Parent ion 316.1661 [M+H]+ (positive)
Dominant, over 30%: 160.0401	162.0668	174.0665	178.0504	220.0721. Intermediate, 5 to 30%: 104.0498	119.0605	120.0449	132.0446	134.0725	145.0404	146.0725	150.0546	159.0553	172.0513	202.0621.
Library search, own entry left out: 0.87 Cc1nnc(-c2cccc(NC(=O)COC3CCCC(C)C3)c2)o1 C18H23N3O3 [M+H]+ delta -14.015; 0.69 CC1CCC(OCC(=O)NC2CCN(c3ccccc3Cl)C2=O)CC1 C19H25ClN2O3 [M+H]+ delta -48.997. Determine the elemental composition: C17H21N3O3. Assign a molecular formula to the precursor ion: C17H22N3O3+. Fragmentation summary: 220.0721 C10H10N3O3+, 174.0665 C9H8N3O+, 162.0668 C8H8N3O+. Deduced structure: CC1CCCC(OCC(=O)Nc2cccc(-c3nnco3)c2)C1. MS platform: Bruker timsTOF Pro 2. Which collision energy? 40 eV. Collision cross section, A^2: 173.5.
